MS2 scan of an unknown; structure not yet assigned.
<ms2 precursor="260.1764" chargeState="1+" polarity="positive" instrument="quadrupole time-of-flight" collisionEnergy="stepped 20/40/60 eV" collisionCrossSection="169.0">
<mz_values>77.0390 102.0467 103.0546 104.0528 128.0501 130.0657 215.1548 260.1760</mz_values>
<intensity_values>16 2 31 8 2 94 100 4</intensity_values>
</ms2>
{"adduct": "[M+H]+", "neutral_mass": "259.1685", "precursor_ion": "C15H22N3O+", "fragments": "215.1548 C14H19N2+; 130.0657 C9H8N+; 103.0546 C8H7+; 77.0390 C6H5+", "neutral_losses": "CH3NO (formamide (or NH3 + CO)) to 215.1548", "diagnostic_ions": "77.0390 = phenyl", "formula": "C15H21N3O", "rdbe": "7", "groups": "amide; secondary amine; nitrile; benzene ring", "smiles": "Cc1cc(CNC(C)(C(N)=O)C(C)C)ccc1C#N"}
